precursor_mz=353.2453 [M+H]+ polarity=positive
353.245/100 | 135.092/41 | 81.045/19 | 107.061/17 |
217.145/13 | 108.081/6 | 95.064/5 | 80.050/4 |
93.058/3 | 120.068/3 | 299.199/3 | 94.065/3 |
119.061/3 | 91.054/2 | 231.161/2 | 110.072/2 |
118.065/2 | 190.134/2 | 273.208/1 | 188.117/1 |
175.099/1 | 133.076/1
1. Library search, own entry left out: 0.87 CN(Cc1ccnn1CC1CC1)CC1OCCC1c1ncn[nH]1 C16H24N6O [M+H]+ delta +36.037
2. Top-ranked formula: C20H28N6
3. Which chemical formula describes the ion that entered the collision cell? C20H29N6+
4. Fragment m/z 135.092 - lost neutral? C12H18N4
5. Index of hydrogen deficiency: 10
6. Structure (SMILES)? c1cc(CN2CC(c3nc(C4CC4)n[nH]3)C(C3CC3)C2)n(CC2CC2)n1
7. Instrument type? Bruker timsTOF Pro 2
8. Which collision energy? 20/40/60 eV combined
9. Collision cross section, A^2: 188.7
